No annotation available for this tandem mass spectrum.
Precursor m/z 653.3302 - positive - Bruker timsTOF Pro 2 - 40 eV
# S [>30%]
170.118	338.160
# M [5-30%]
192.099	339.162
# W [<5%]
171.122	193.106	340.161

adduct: [2M+Na]+
fragments: 338.160 C16H21N5NaO2+, 192.099 C9H15NNaO2+, 170.118 C9H16NO2+
formula: C16H21N5O2
smiles: CCOC(=O)C1CCCN(Cc2nnnn2-c2ccccc2)C1
